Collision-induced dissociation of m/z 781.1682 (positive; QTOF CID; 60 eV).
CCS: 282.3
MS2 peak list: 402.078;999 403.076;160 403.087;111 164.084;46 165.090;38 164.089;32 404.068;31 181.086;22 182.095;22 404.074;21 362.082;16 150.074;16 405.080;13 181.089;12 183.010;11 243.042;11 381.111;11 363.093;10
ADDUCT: [2M+Na]+
FORMULA: C18H18FNO5S
RDBE: 10
SMILES: O=S(=O)(c1ccc2c(c1)OCCO2)N1CCOC(c2ccc(F)cc2)C1
NAME: 4-(2,3-dihydro-1,4-benzodioxine-6-sulfonyl)-2-(4-fluorophenyl)morpholine
